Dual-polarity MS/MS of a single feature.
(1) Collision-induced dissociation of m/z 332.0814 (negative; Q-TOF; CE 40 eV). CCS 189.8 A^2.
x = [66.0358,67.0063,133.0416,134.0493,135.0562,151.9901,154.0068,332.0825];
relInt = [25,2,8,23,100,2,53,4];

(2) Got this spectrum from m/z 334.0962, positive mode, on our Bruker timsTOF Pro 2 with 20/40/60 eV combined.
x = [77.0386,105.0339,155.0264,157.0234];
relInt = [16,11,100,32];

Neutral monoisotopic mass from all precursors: 333.0887 from 332.0814 as [M-H]-, 333.0889 from 334.0962 as [M+H]+.
formula: C16H16ClN3O3
fragments: from the [M+H]+ precursor, 155.0264 C8H8ClO+; 105.0339 C7H5O+; 77.0386 C6H5+
smiles: COc1ccc(CNC(=O)c2cc(=O)[nH]c(C3CC3)n2)cc1Cl
name: N-[(3-chloro-4-methoxyphenyl)methyl]-2-cyclopropyl-6-oxo-1,6-dihydropyrimidine-4-carboxamide
